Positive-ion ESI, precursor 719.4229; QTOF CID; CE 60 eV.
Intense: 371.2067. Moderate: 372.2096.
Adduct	[2M+Na]+
Formula	C18H28N4O3
